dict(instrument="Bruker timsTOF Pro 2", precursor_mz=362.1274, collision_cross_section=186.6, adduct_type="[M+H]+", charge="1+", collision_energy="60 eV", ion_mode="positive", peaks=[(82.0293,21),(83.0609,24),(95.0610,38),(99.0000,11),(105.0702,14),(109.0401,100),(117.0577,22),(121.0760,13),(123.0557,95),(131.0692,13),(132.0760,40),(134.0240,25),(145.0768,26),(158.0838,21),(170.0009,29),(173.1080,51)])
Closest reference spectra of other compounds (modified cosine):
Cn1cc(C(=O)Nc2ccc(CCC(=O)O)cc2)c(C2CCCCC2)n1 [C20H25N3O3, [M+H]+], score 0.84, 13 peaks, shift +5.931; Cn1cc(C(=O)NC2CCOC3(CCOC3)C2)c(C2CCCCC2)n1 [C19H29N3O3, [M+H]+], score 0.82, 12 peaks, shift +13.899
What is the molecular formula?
C18H20ClN3O3
SMILES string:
Cn1cc(C(=O)Nc2ccc(Cl)c(C(=O)O)c2)c(C2CCCCC2)n1
